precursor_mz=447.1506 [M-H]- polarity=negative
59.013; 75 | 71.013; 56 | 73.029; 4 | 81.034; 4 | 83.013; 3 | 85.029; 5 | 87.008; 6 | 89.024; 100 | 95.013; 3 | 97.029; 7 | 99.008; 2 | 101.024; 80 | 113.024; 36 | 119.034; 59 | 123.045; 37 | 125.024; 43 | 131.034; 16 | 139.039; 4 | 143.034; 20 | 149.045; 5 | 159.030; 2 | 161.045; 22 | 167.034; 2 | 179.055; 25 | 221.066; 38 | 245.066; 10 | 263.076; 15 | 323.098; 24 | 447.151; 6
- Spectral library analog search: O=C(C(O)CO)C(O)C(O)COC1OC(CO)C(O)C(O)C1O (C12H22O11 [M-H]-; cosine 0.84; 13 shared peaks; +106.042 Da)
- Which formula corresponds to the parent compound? C19H28O12
- Formula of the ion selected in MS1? C19H27O12-
- Determine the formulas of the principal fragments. 101.024 C4H5O3-, 89.024 C3H5O3-, 59.013 C2H3O2-
- Calc. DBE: 6
- Assign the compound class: Organic oxygen compounds > Organooxygen compounds
- Tentative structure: Cc1cc(O)cc(OC2OC(COC3OC(CO)C(O)C(O)C3O)C(O)C(O)C2O)c1
- Proposed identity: Orcinol gentiobioside
- Instrument: Orbitrap ID-X
- Energy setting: NCE 30%
